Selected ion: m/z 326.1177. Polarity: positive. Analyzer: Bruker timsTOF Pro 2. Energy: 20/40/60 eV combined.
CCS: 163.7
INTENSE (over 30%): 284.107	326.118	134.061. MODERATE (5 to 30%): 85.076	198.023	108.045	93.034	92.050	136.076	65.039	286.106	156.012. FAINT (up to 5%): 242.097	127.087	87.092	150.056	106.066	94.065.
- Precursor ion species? [M+H]+
- What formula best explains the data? C14H19N3O4S
- Which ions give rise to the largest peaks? 284.107 C12H18N3O3S+, 134.061 C8H8NO+, 85.076 C4H9N2+
- RDBE: 7
- Structure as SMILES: CC(=O)Nc1ccc(S(=O)(=O)N2CCN(C(C)=O)CC2)cc1
